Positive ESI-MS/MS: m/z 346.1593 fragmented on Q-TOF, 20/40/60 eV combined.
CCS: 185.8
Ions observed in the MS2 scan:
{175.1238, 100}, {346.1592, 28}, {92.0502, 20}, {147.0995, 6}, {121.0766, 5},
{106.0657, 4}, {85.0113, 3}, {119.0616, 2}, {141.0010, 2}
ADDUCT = [M+H]+
FORMULA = C18H23N3O2S
SMILES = CSc1ccc(C(=O)N(C)C2CCN(Cc3ccncc3)CC2)o1
